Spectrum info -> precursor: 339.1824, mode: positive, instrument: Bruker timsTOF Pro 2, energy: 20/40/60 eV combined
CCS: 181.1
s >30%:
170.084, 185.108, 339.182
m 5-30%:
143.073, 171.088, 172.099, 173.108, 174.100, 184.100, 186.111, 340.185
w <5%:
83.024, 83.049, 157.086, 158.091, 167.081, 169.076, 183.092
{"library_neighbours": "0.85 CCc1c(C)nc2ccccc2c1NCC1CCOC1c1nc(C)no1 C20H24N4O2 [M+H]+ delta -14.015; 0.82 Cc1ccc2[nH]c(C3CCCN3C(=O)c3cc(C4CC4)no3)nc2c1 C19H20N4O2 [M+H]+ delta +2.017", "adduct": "[M+H]+", "candidate_formulas": "C19H22N4O2 (+2.5 ppm), C14H23ClN8 (+5.0 ppm), C14H28FN2O4P (-5.8 ppm), C15H28ClFN2O3 (-6.3 ppm), C17H21F3N4 (+9.7 ppm); 38 CHNOPSFCl formulas within 10 ppm", "formula": "C19H22N4O2", "precursor_ion": "C19H23N4O2+", "fragments": "185.108 C12H13N2+, 173.108 C11H13N2+, 170.084 C11H10N2+", "smiles": "Cc1noc(C2OCCC2CNc2c(C)cnc3c(C)cccc23)n1"}
